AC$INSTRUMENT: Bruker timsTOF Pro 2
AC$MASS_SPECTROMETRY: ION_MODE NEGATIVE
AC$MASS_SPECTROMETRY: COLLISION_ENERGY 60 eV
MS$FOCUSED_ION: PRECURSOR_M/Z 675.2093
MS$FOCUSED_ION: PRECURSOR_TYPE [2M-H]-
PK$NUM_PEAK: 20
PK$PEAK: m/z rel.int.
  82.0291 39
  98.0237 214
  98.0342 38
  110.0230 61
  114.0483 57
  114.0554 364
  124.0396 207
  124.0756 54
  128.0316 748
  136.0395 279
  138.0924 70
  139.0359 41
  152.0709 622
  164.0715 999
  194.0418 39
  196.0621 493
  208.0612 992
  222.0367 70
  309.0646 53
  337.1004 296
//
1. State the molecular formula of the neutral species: C16H16F2N2O4
2. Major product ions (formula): 208.0612 C10H10NO4-, 196.0621 C9H10NO4-, 164.0715 C9H10NO2-, 152.0709 C8H10NO2-, 128.0316 C6H4F2N-
3. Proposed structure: O=C(NC1(C(=O)O)CCC1)C1CC(=O)N(c2cc(F)cc(F)c2)C1
